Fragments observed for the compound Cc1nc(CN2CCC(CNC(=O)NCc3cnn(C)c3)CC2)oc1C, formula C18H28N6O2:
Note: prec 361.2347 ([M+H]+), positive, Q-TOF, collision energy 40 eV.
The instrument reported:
83.0612:5[C4H7N2+] 95.0609:52[C5H7N2+] 96.0813:5[C6H10N+] 110.0607:77[C6H8NO+] 110.0971:37[C7H12N+] 127.1236:7[C7H15N2+] 141.1028:16[C7H13N2O+] 153.1029:100[C8H13N2O+] 155.1185:8[C8H15N2O+] 221.1402:5[C11H17N4O+] 250.1562:7[C13H20N3O2+] 264.1828:19[C13H22N5O+]
